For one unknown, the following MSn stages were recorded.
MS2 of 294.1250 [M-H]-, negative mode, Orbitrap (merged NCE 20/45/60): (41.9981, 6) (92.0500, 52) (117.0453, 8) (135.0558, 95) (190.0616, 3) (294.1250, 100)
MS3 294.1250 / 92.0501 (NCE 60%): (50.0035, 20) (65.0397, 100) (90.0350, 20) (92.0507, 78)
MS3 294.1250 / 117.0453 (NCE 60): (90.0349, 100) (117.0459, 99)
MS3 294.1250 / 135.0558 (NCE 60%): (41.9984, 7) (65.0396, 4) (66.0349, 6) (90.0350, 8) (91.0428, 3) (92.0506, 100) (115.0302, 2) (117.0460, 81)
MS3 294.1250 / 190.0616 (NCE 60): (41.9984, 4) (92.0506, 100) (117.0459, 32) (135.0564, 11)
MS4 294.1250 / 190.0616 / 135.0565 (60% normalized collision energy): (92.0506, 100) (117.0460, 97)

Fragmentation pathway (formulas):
C17H16N3O2-, minus C11H10N2O2 gives C6H6N-
C17H16N3O2-, minus C10H11NO2 gives C7H5N2-
C17H16N3O2-, minus C10H9NO gives C7H7N2O-
C17H16N3O2-, minus C8H8 gives C9H8N3O2-, minus C2HNO gives C7H7N2O-
Give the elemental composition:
C17H17N3O2
Enter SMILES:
NC(=O)c1ccc(NC(=O)C2Cc3ccccc3CN2)cc1
